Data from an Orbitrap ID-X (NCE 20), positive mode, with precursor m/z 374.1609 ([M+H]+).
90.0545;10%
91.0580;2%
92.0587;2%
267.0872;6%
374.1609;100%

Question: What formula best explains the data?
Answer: C21H19N5O2
Question: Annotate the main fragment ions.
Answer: 267.0872 C14H11N4O2+
Question: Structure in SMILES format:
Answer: c1c(C)ccc2oc(Nc3ncc(C(=O)Nc4ccccc4C)c(C)n3)nc12
